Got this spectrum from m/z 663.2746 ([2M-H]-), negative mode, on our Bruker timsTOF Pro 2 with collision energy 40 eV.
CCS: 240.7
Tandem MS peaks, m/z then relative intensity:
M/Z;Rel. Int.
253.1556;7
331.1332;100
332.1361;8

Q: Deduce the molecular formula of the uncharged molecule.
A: C14H24N2O5S
Q: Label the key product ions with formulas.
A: 331.1332 C14H23N2O5S-; 253.1556 C13H21N2O3-
Q: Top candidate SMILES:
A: CS(=O)(=O)N1CCCN(C(=O)C2CCCC(C(=O)O)C2)CC1
